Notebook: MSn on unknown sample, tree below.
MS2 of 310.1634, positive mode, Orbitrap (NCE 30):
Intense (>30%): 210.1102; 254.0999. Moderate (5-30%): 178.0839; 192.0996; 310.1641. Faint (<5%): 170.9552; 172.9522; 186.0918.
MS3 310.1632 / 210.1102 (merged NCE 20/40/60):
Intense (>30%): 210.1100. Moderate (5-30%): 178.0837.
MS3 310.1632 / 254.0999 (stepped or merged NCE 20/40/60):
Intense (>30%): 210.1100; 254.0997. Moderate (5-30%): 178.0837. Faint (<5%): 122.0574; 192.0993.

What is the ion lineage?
C14H25NNaO5+, minus C5H8O2 gives C9H17NNaO3+
C14H25NNaO5+, minus C4H8 gives C10H17NNaO5+
1. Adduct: [M+Na]+
2. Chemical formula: C14H25NO5
3. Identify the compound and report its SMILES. COC(=O)C(C)C(O)C1CCCN1C(=O)OC(C)(C)C
4. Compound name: N-Boc-dolaproine-methyl
